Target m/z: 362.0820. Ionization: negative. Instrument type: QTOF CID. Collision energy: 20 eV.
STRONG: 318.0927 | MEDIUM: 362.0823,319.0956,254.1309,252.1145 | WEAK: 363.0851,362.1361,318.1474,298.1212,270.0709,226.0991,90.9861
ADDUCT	[M-H]-
FORMULA	C16H17N3O5S
FRAGMENTS	318.0927 C15H16N3O3S-, 254.1309 C15H16N3O-, 252.1145 C15H14N3O-, 226.0991 C13H12N3O-, 90.9861 C2H3O2S-
SMILES	O=C(O)c1ccn(-c2cccc(CNC(=O)C3CCS(=O)(=O)C3)c2)n1
